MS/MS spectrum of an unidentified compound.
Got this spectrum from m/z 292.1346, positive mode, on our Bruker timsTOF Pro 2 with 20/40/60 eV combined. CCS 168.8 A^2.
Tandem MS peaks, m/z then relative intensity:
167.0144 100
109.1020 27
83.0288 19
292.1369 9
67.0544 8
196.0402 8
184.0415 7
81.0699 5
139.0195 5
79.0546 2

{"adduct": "[M+H-CH3OH]+", "neutral_mass": "323.1533", "fragments": "196.0402 C9H7FNO3+; 184.0415 C8H7FNO3+; 167.0144 C8H4FO3+; 139.0195 C7H4FO2+; 109.1020 C8H13+; 81.0699 C6H9+; 67.0544 C5H7+", "formula": "C17H22FNO4", "rdbe": "7", "name": "3-fluoro-4-[2-(methoxymethyl)-2-propylpyrrolidine-1-carbonyl]benzoic acid", "smiles": "CCCC1(COC)CCCN1C(=O)c1ccc(C(=O)O)cc1F"}
